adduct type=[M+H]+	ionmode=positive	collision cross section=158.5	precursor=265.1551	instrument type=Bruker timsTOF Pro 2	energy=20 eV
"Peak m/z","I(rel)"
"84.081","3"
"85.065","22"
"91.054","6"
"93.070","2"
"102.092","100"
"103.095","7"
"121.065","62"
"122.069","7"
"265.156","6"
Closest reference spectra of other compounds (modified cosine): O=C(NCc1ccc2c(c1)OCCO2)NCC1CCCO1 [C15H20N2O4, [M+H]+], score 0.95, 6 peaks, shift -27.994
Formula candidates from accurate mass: C7H20N8OS (-1.0 ppm), C14H20N2O3 (+1.6 ppm), C11H21FN2O4 (-2.7 ppm), C9H21ClN6O (+4.9 ppm), C13H25ClO3 (-5.3 ppm); 12 CHNOPSFCl formulas within 10 ppm
Identify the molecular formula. C14H20N2O3
Assigned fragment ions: 121.065 C8H9O+; 102.092 C5H12NO+; 91.054 C7H7+; 85.065 C5H9O+
Contained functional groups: methoxy, urea, benzene ring
Report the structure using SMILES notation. COc1ccccc1CNC(=O)NCC1CCCO1
Compound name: 1-[(2-methoxyphenyl)methyl]-3-[(oxolan-2-yl)methyl]urea
